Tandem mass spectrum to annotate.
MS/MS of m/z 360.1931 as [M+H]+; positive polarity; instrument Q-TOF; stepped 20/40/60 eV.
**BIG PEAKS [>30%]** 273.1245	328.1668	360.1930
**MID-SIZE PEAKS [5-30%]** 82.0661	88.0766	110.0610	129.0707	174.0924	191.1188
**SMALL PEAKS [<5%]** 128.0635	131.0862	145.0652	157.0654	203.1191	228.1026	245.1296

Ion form [M+H]+; neutral M computed as 360.1931 - 1.0073 = 359.1858.
With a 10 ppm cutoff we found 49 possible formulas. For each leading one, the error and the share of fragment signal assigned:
C12H25N9O2S +1.8 ppm, 98%
C19H25N3O4 +3.7 ppm, 100%
C17H27F2N3OS +4.3 ppm, 96%
C13H26N7O3P +6.5 ppm, 98%
C12H22FN9O3 +8.0 ppm, 98%
Best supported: C19H25N3O4, mass error +3.7 ppm, RDBE 9.
Reading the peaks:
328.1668 C18H22N3O3+, loss of methanol (CH4O)
273.1245 C15H17N2O3+, loss of C4H9NO
191.1188 C11H15N2O+, loss of C8H11NO3
174.0924 C11H12NO+, loss of C8H14N2O3
157.0654 C11H9O+, loss of C8H17N3O3
129.0707 C10H9+, loss of C9H17N3O4
110.0610 C6H8NO+, loss of C13H18N2O3
88.0766 C4H10NO+, loss of C15H16N2O3
82.0661 C5H8N+, loss of C14H18N2O4
The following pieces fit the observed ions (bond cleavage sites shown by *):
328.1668 *CCN1CC(C(=O)N2CC(C(N)=O)C(c3ccccc3)C2)CC1=O
273.1245 *C(=O)CC(*)C(=O)N1CC(C(N)=O)C(c2ccccc2)C1
191.1188 *N1CC(C(N)=O)C(c2ccccc2)C1
110.0610 *CCN1CC(*)CC1=O
Structure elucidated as COCCN1CC(C(=O)N2CC(C(N)=O)C(c3ccccc3)C2)CC1=O; its formula is C19H25N3O4.
